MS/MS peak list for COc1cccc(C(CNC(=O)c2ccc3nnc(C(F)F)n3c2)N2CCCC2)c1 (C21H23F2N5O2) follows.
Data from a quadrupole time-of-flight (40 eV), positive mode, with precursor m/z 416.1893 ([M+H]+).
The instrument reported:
Strong, 30-100%: [196.032]
Medium, 5-30%: [72.081; 345.116]
Weak, 0-5%: [318.105]
CCS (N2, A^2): 202.1
